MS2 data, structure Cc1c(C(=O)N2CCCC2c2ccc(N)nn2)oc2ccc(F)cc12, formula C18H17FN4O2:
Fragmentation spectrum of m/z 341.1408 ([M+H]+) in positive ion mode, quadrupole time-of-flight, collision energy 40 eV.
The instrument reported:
121.0768  45; 131.0612  106; 133.0642  319 "C9H9O+"; 146.0719  89; 148.0877  1000; 177.0354  135 "C10H6FO2+"; 191.0937  32
Ion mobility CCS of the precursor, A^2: 182.2
